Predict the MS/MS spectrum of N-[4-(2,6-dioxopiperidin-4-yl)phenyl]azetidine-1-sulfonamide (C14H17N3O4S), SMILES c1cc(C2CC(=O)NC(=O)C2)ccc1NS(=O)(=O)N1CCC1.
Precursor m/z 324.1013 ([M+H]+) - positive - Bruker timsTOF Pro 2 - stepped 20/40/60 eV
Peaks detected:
- big peaks, 30-100%: 105.0703 117.0579 119.0622 130.0657 132.0806 133.0690 146.0609 148.0982 203.0819 204.0888 296.0704 324.1016
CCS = 166.5
